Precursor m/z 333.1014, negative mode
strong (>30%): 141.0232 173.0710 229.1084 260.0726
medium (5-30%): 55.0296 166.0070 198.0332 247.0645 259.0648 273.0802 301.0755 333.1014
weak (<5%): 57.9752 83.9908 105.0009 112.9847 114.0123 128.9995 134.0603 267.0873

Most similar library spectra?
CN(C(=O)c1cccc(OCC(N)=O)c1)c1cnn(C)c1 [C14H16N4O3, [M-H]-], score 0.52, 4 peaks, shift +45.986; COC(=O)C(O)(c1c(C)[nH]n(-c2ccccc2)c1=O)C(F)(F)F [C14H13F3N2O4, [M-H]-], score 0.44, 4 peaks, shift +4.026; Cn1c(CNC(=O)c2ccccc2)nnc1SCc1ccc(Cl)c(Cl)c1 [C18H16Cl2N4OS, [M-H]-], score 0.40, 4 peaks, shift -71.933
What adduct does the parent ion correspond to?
[M-H]-
What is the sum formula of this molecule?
C15H18N4O3S
Which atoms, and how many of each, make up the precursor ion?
C15H17N4O3S-
Main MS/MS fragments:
301.0755 C14H13N4O2S-; 273.0802 C13H13N4OS-; 259.0648 C12H11N4OS-; 247.0645 C11H11N4OS-; 229.1084 C12H13N4O-; 198.0332 C7H8N3O2S-; 166.0070 C6H4N3OS-; 141.0232 C4H5N4S-
What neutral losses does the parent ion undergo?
CH4O (methanol) to 301.0755
Identify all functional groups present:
ester, amide, methoxy, thioether, benzene ring
Proposed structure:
COC(=O)CSc1nnc(CNC(=O)c2cccc(C)c2)n1C
MS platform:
Orbitrap ID-X
Which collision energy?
NCE 30
